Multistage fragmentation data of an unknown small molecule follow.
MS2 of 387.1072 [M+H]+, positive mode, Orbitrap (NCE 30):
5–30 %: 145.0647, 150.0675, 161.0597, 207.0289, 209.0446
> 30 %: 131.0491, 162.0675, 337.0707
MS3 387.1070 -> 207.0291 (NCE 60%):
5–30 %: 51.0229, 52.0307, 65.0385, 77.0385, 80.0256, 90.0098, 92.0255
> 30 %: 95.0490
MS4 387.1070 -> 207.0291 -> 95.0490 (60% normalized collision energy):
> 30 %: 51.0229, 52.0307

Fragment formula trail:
C20H19O8+ -(C10H12O3)-> C10H7O5+ -(C4O4)-> C6H7O+
{"formula": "C20H18O8", "name": "Cleomiscosin A", "smiles": "COc1cc(C2Oc3c(OC)cc4ccc(=O)oc4c3OC2CO)ccc1O"}
